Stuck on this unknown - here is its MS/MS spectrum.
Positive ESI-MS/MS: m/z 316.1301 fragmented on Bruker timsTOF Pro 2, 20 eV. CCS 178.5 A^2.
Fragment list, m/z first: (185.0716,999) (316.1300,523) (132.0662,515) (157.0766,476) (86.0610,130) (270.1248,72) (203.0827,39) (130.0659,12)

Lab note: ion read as [M+H]+, so M = 316.1301 - 1.0073 = 315.1228 Da.
Formula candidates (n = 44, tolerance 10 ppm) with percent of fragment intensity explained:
C14H22NO5P -2.3 ppm, 100%
C16H17N3O4 +2.9 ppm, 100%
C10H18N7O3P +6.2 ppm, 100%
C9H14FN9O3 +7.8 ppm, 100%
Candidate C16H17N3O4 preferred (+2.9 ppm, RDBE 10); candidates such as C14H22NO5P achieve the same coverage only with more heteroatom kinds.
Taking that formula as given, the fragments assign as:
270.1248 C15H16N3O2+, loss of formic acid (or H2O + CO) (CH2O2)
185.0716 C11H9N2O+, loss of C5H9NO3
157.0766 C10H9N2+, loss of C6H9NO4
132.0662 C5H10NO3+, loss of C11H8N2O
86.0610 C4H8NO+, loss of C12H10N2O3
Proposed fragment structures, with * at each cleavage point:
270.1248 *C1COCCN1C(=O)Cc1ccc(-n2cccn2)cc1
185.0716 *C(=O)Cc1ccc(-n2cccn2)cc1
157.0766 *Cc1ccc(-n2cccn2)cc1
132.0662 *N1CCOCC1C(=O)O
Answer: C16H17N3O4, O=C(Cc1ccc(-n2cccn2)cc1)N1CCOCC1C(=O)O
